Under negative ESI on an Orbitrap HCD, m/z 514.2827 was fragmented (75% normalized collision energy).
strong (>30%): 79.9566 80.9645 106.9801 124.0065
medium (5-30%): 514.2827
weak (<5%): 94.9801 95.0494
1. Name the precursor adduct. [M-H]-
2. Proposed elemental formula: C26H45NO7S
3. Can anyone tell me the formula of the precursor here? C26H44NO7S-
4. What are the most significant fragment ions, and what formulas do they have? 124.0065 C2H6NO3S-, 106.9801 C2H3O3S-, 80.9645 HO3S-, 79.9566 O3S-
5. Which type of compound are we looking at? Steroids and steroid derivatives
6. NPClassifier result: Terpenoids > Steroids
7. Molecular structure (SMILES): C(CC(C)C1CCC2C3C(O)CC4CC(O)CCC4(C)C3CC(O)C12C)C(=O)NCCS(=O)(=O)O
